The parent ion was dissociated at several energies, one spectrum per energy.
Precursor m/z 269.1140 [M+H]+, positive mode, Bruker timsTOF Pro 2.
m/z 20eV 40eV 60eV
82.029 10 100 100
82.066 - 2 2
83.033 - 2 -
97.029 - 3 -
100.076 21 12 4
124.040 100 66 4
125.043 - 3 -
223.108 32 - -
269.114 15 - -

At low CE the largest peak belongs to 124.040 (C6H6NO2+); by high CE, 82.029 (C4H4NO+) is largest.
Question: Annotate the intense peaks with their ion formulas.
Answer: 223.108 C11H15N2O3+, 124.040 C6H6NO2+, 100.076 C5H10NO+, 82.029 C4H4NO+
Question: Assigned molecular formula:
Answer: C12H16N2O5
Question: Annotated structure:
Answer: Cc1noc(C)c1C(=O)N1CCOC(C)(C(=O)O)C1
